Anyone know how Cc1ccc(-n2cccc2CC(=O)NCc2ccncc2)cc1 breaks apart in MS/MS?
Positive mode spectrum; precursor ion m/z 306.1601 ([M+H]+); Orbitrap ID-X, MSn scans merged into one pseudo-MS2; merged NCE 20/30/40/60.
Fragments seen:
[80.0494,15] "C5H6N+"
[93.0572,33] "C6H7N+"
[107.0602,7] "C6H7N2+"
[109.0759,15] "C6H9N2+"
[128.0619,11]
[135.0552,54] "C7H7N2O+"
[154.0650,50] "C11H8N+"
[155.0728,36] "C11H9N+"
[170.0964,100] "C12H12N+"
[172.1120,10] "C12H14N+"
[198.0914,15] "C13H12NO+"
[306.1602,77] "C19H20N3O+"
